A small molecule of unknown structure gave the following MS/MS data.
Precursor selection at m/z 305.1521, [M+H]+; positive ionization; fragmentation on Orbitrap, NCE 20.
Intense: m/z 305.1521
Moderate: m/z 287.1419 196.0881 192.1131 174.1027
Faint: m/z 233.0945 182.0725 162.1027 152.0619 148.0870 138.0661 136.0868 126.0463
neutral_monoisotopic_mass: 304.1448. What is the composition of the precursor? C14H18FN6O+. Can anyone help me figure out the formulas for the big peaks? 287.1419 C14H16FN6+, 196.0881 C9H11FN3O+, 192.1131 C10H14N3O+, 174.1027 C10H12N3+, 138.0661 C6H8N3O+. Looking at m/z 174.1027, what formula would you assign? C10H12N3+. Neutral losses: H2O (water) to 287.1419. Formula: C14H17FN6O. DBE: 9. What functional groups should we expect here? aniline nitrogen, pyrimidine, aryl fluoride. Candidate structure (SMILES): C1(CNc2ncc(F)cn2)CCC(c2nc(C3CC3)n[nH]2)O1. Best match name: N-{[(2R,5S)-5-(3-cyclopropyl-1H-1,2,4-triazol-5-yl)oxolan-2-yl]methyl}-5-fluoropyrimidin-2-amine.
